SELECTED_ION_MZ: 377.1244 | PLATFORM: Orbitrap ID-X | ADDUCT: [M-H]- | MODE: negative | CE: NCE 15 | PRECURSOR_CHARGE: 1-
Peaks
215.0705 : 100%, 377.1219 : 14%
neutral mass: 378.1315
formula: C19H22O8
precursor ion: C19H21O8-
fragments: 215.0705 C13H11O3-
class: Organooxygen compounds / Carbohydrates and carbohydrate conjugates
smiles: CC(=O)c1c(C)cc2cccc(O)c2c1OC1OC(CO)C(O)C(O)C1O
name: Ethanone, 1-[1-(beta-D-glucopyranosyloxy)-8-hydroxy-3-methyl-2-naphthalenyl]-
